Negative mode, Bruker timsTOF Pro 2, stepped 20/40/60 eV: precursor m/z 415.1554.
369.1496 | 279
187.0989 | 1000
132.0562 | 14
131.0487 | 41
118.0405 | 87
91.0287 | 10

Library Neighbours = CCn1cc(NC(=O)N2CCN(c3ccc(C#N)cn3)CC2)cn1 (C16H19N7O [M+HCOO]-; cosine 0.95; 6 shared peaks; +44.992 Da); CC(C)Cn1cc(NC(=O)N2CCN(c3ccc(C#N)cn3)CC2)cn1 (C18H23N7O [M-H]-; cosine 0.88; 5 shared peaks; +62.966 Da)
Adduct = [M+HCOO]-
Candidate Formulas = C18H22N6OS (-1.0 ppm), C15H28FO7P (+4.1 ppm), C20H31ClS2 (+4.4 ppm), C18H27FN2OS2 (+6.2 ppm); 82 CHNOPSFCl formulas within 10 ppm
Formula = C18H22N6OS
Fragments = 369.1496 C18H21N6OS-; 187.0989 C10H11N4-; 118.0405 C6H4N3-
Neutral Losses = CH2O2 (formic acid from the adduct) to 369.1496
Smiles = Cc1cnc(C(C)CNC(=O)N2CCN(c3ccc(C#N)cn3)CC2)s1
